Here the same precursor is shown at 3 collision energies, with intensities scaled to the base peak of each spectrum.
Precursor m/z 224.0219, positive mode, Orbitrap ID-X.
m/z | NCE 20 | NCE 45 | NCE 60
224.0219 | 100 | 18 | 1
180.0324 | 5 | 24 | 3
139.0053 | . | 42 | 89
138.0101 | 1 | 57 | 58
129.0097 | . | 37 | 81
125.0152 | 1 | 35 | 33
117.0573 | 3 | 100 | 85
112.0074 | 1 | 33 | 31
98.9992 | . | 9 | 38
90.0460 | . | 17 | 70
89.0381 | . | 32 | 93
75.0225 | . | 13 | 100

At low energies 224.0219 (C9H7ClN3O2+) dominates the spectrum; 75.0225 (C6H3+) does so at high energies.
adduct	[M+H]+
fragments	180.0324 C8H7ClN3+; 125.0152 C7H6Cl+; 112.0074 C6H5Cl+; 75.0225 C6H3+
formula	C9H6ClN3O2
smiles	c1cccc(Cl)c1-n1nncc1C(=O)O
name	1-(2-chlorophenyl)-1H-1,2,3-triazole-5-carboxylic acid
